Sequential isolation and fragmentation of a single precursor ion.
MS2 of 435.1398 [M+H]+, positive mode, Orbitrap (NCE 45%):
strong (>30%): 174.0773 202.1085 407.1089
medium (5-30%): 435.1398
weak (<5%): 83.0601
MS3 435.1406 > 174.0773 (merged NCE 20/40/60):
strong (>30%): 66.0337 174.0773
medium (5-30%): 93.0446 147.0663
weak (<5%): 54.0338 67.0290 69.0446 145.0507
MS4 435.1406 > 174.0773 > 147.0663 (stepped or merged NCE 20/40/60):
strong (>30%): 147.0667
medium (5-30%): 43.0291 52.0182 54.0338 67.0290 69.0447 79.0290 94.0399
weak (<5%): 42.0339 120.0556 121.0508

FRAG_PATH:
C19H21F2N6O2S+ -(C11H13F2NO2S)-> C8H8N5+ -(CHN)-> C7H7N4+
1. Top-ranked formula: C19H20F2N6O2S
2. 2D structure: CN(C1CN(c2ccc3nnc(C4CCC4)n3n2)C1)S(=O)(=O)c1cc(F)cc(F)c1
